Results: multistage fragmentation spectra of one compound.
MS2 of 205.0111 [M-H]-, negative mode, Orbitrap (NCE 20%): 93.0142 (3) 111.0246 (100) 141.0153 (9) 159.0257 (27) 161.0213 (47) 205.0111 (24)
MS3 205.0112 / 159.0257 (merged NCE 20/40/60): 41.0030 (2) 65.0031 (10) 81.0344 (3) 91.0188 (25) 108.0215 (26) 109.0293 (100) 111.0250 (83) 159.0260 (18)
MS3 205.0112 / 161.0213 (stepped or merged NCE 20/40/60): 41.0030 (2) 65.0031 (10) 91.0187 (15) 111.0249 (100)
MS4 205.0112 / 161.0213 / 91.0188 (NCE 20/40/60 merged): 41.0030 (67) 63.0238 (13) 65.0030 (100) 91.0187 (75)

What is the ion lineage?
C8H4F3O3-, minus CO2 gives C7H4F3O-, minus CHF3 gives C6H3O-
{"formula": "C8H5F3O3", "smiles": "O=C(O)c1ccc(OC(F)F)c(F)c1", "name": "4-(difluoromethoxy)-3-fluorobenzoic acid"}
